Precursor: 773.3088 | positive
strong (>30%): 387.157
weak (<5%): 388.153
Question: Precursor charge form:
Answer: [2M+H]+
Question: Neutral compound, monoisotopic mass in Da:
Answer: 386.1491
Question: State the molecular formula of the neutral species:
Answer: C21H18N6O2
Question: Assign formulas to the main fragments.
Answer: 387.157 C21H19N6O2+
Question: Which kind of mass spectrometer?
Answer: Bruker timsTOF Pro 2
Question: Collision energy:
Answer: 20 eV
Question: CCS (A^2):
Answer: 278.3
